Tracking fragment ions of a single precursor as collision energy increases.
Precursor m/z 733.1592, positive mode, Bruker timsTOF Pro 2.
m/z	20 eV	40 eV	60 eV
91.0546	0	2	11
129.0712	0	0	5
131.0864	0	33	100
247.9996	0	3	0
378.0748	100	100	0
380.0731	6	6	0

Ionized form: [2M+Na]+. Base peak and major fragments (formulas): 91.0546 C7H7+. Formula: C17H16F3NO2S. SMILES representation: O=S(=O)(NC(c1ccccc1)C1CC1)c1ccccc1C(F)(F)F.
